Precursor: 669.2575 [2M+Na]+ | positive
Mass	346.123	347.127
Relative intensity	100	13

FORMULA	C12H25N3O3S2
PRECURSOR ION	C24H50N6NaO6S4+
INSTRUMENT	Bruker timsTOF Pro 2
COLLISION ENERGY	20 eV
CCS	247.7
